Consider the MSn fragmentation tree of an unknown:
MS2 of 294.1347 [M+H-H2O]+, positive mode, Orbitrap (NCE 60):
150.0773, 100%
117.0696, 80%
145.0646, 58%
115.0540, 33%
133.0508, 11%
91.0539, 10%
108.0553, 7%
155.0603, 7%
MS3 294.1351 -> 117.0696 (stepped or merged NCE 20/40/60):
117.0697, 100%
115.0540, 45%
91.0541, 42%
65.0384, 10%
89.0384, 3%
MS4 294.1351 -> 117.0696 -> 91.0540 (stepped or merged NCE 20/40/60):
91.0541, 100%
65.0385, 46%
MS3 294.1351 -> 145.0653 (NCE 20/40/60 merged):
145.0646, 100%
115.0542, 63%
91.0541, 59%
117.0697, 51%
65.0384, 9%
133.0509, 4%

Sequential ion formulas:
C16H16N5O+ -(C7H7N5O)-> C9H9+ -(C2H2)-> C7H7+
C16H16N5O+ -(C6H7N5)-> C10H9O+
Top-ranked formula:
C16H17N5O2
Q: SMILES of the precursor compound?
Cn1cnc2c(NCC3(O)CCOc4ccccc43)ncnc21
